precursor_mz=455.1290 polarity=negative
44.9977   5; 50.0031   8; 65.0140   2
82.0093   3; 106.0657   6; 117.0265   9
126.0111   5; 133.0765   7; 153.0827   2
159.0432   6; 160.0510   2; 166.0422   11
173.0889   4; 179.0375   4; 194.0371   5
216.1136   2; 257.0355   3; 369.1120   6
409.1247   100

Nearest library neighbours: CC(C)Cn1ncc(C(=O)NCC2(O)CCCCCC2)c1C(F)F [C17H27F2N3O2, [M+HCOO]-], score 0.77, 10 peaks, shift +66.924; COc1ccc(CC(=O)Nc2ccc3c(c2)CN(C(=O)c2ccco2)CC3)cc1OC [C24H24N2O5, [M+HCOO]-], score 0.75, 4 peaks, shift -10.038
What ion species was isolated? [M+HCOO]-
Formulas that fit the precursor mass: C19H23FN2O5S (-0.9 ppm), C12H26ClF3N6S2 (+1.7 ppm), C14H26F3O8P (-2.3 ppm), C19H21ClF2N4O2 (-3.2 ppm), C13H27N6O3PS2 (-3.8 ppm); 102 CHNOPSFCl formulas within 5 ppm
Which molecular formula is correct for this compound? C19H21ClF2N4O2
Molecular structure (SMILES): CC(C)Cn1ncc(C(=O)NC2CCN(c3ccc(Cl)cc3)C2=O)c1C(F)F
Instrument: Orbitrap ID-X
CE: merged NCE 15/20/60
